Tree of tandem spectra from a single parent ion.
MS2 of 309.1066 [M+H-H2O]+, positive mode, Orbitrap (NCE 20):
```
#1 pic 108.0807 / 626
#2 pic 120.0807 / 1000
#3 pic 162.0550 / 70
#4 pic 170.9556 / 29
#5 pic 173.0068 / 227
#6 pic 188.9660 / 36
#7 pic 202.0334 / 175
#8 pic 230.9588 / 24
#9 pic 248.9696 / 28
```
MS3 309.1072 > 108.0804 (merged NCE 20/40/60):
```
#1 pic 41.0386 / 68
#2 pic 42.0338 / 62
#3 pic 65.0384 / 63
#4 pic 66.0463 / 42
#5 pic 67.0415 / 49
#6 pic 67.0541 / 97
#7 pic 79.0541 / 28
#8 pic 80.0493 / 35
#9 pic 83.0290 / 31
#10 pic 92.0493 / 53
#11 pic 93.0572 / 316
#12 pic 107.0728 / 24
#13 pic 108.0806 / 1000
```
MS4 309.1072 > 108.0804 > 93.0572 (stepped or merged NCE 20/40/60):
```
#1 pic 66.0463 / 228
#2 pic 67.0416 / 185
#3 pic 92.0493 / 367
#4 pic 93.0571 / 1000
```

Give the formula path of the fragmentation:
C15H18FN2O2S+ -(C8H8FNO2S)-> C7H10N+ -(CH3)-> C6H7N+
Formula	C15H19FN2O3S
Smiles	Cc1cc(S(=O)(=O)NCCC(O)c2cccn2C)ccc1F
